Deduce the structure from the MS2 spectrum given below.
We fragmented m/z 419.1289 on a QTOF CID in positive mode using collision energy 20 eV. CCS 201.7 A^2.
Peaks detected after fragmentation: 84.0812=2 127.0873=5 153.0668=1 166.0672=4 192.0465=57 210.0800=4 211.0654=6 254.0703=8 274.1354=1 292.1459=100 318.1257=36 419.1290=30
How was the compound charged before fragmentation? [M+H]+. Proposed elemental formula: C20H20ClFN4O3. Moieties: amide; methoxy; benzene ring; indole; piperidine; aryl fluoride; aryl chloride. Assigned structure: COc1ccc(F)c2[nH]c(C(=O)NC3CCN(C(=O)c4cc(Cl)c[nH]4)CC3)cc12.
